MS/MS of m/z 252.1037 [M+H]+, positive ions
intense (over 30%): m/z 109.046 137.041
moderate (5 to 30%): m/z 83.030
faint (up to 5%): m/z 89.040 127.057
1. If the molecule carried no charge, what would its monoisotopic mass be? 251.0958
2. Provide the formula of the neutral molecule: C13H14FNO3
3. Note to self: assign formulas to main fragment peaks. 137.041 C8H6FO+, 109.046 C7H6F+
4. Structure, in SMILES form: c1(C)ccc(C(=O)N2CCC(C(=O)O)C2)cc1F
5. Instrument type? Bruker timsTOF Pro 2
6. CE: 40 eV
7. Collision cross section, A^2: 154.7
